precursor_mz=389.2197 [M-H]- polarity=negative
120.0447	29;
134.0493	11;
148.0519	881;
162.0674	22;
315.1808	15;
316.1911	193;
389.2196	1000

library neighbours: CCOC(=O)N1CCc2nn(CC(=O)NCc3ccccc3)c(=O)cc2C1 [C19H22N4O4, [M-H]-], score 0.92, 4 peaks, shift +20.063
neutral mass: 390.2267
candidate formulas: C20H30N4O4 (+0.7 ppm), C16H34N6OS2 (+8.8 ppm), C17H31F5N2O2 (-9.2 ppm); 47 CHNOPSFCl formulas within 10 ppm
formula: C20H30N4O4
fragments: 148.0519 C7H6N3O-
smiles: CCOC(=O)N1CCc2nn(CC(=O)NC3CCCCCCC3)c(=O)cc2C1
instrument: Bruker timsTOF Pro 2
collision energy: 20/40/60 eV combined
ccs: 204.7
